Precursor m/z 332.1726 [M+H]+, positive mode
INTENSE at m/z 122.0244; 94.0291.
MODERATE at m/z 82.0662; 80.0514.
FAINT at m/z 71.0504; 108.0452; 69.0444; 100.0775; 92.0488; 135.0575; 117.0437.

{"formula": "C16H21N5O3", "name": "1-[2-(propan-2-yloxy)pyridine-3-carbonyl]-3-[(1H-1,2,3-triazol-1-yl)methyl]pyrrolidin-3-ol", "smiles": "CC(C)Oc1ncccc1C(=O)N1CCC(O)(Cn2ccnn2)C1", "instrument": "Bruker timsTOF Pro 2", "collision_energy": "60 eV"}
